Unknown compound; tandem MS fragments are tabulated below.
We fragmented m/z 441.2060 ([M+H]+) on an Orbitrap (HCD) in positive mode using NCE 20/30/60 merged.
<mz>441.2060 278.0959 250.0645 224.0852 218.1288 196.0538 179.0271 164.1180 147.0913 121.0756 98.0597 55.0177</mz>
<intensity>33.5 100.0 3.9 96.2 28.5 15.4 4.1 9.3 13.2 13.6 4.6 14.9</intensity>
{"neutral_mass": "440.1994", "precursor_ion": "C22H29N6O2S+", "formula": "C22H28N6O2S", "smiles": "CCN(CC)c1nc2ccsc2c(=O)n1CCC(=O)N1CCN(c2ccccn2)CC1"}
